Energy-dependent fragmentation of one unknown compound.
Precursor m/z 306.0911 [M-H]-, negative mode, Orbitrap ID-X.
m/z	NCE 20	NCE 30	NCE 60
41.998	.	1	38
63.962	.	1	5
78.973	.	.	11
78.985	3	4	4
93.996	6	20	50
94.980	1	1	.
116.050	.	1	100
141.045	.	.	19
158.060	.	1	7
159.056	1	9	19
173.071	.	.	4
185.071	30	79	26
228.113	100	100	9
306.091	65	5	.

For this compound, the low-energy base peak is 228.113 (C13H14N3O-) and the high-energy base peak is 116.050 (C8H6N-).
Fragment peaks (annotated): 228.113 C13H14N3O-; 185.071 C11H9N2O-; 159.056 C9H7N2O-; 141.045 C9H5N2-; 116.050 C8H6N-; 93.996 CH4NO2S-; 78.973 HNO2S-; 41.998 CNO-
What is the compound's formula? C14H17N3O3S
Assigned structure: CS(=O)(=O)N1CCN(C(=O)c2cccc3cc[nH]c23)CC1
